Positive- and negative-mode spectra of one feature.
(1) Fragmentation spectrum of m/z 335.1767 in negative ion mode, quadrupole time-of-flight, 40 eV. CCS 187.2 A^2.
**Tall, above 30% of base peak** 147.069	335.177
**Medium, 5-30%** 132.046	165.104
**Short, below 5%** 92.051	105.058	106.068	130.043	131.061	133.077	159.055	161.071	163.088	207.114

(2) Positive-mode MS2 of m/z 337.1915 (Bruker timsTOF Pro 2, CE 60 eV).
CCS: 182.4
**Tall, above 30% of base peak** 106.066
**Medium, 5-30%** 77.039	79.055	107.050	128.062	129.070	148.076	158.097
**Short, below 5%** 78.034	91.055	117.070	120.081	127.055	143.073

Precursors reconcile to 336.1840 from 335.1767 as [M-H]-; 336.1842 from 337.1915 as [M+H]+.
Q: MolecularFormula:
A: C21H24N2O2
Q: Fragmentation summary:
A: from the [M-H]- precursor, 165.104 C9H13N2O-; 161.071 C9H9N2O-; 147.069 C9H9NO-; 132.046 C8H6NO-; 131.061 C8H7N2-
Q: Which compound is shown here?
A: N-[3-({2,3-dihydrospiro[indene-1,2'-morpholin]-4'-yl}methyl)phenyl]acetamide
Q: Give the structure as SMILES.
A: CC(=O)Nc1cccc(CN2CCOC3(CCc4ccccc43)C2)c1
